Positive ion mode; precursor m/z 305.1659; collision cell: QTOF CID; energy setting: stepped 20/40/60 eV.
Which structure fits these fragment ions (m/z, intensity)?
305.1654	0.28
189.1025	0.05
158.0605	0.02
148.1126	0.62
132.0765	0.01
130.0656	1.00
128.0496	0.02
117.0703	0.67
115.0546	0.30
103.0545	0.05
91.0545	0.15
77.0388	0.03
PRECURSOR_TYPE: [M+H]+
Which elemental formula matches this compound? C20H20N2O
Top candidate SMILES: CN(C(=O)Cc1c[nH]c2ccccc12)C1Cc2ccccc2C1
Which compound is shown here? N-(2,3-dihydro-1H-inden-2-yl)-2-(1H-indol-3-yl)-N-methylacetamide
